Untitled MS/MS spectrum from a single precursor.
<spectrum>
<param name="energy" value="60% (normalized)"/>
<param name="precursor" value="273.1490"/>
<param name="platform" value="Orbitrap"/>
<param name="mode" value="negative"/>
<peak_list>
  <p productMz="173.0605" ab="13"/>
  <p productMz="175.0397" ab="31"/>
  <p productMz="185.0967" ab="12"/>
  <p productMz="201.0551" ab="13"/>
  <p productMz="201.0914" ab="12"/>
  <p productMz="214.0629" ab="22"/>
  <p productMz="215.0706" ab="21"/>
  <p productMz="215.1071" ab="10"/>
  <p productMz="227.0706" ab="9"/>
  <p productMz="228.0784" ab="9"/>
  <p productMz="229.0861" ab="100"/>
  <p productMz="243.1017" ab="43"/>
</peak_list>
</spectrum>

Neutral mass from [M-H]-: 273.1490 + 1.0073 = 274.1563 Da.
Accurate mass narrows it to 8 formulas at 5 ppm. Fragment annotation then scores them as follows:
C7H20F2N6O3 -0.8 ppm, 92%
C12H23ClN4O +0.9 ppm, 67%
C15H24F2S -1.5 ppm, 84%
C11H23N4O2P +1.5 ppm, 26%
C17H22O3 -2.3 ppm, 97%
Preferred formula C17H22O3 -- -2.3 ppm, RDBE 7, strongest fragment support.
Interpretation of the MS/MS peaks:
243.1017 C15H15O3-, loss of C2H6
229.0861 C14H13O3-, loss of C3H8
215.1071 C14H15O2-, loss of C3H6O
215.0706 C13H11O3-, loss of C4H10
201.0914 C13H13O2-, loss of C4H8O
201.0551 C12H9O3-, loss of C5H12
185.0967 C13H13O-, loss of C4H8O2
175.0397 C10H7O3-, loss of C7H14
173.0605 C11H9O2-, loss of C6H12O
Structure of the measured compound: 6-[(1E,3E,5S)-3,5-dimethylhepta-1,3-dienyl]-2,4-dihydroxy-3-methylbenzaldehyde, C17H22O3, CCC(C)C=C(C)C=Cc1cc(O)c(C)c(O)c1C=O.
